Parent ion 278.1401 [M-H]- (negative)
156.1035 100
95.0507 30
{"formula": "C15H21NO4", "smiles": "O=C(CCc1ccco1)NC1(C(=O)O)CCCCCC1", "instrument": "Bruker timsTOF Pro 2", "collision_energy": "40 eV", "ccs": "172.2"}
